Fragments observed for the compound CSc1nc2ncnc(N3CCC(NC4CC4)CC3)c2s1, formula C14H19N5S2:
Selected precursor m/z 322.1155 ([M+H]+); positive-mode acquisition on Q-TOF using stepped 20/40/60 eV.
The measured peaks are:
WEAK [up to 5%] | 110.097	168.977
MEDIUM [5 to 30%] | 184.000	194.980	196.993	199.006	213.008	251.042	265.057	266.061
STRONG [over 30%] | 211.011	322.116
CCS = 175.0
